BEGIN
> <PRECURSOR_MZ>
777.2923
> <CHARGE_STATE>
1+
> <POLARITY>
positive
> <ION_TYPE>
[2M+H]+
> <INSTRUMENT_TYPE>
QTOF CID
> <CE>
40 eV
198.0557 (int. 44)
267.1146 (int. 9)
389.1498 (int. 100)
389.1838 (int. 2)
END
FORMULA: C23H20N2O4
PRECURSOR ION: C46H41N4O8+
FRAGMENTS: 389.1498 C23H21N2O4+; 267.1146 C16H15N2O2+; 198.0557 C12H8NO2+
SMILES: O=C(c1ccc(Oc2cccnc2)cc1)N1CCCC1c1ccc2c(c1)OCO2
